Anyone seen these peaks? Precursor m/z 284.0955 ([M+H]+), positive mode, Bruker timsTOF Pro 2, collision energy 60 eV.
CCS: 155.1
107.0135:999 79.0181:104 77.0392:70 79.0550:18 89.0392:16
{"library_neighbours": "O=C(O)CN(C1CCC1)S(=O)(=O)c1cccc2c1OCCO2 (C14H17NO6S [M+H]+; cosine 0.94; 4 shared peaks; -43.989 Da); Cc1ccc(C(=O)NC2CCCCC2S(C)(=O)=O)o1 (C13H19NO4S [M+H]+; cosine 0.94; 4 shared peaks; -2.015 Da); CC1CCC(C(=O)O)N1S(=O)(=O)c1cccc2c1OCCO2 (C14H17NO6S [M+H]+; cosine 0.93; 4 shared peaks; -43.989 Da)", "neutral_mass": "283.0878", "formula": "C13H17NO4S", "precursor_ion": "C13H18NO4S+", "fragments": "107.0135 C6H3O2+; 79.0181 C5H3O+; 77.0392 C6H5+", "smiles": "CN(C1CCC1)S(=O)(=O)c1cccc2c1OCCO2"}
